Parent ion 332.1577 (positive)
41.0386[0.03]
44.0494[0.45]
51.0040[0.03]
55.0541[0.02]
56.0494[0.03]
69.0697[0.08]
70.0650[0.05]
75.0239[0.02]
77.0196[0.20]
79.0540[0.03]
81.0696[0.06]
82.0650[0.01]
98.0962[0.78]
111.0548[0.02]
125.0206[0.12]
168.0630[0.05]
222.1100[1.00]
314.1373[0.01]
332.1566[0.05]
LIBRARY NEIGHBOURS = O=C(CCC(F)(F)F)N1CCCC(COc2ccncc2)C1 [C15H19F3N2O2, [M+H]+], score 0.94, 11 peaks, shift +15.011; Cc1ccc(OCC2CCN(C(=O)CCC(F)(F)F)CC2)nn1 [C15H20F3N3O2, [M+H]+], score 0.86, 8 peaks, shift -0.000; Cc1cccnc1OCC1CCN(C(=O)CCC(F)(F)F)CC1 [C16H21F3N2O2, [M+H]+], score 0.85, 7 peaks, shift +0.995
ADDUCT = [M+H]+
NEUTRAL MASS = 331.1508
FORMULA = C15H20F3N3O2
SMILES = Cc1cnc(OCC2CCCN(C(=O)CCC(F)(F)F)C2)nc1
INSTRUMENT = Orbitrap ID-X, MSn scans merged into one pseudo-MS2
COLLISION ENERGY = NCE 15/20/40/60 merged
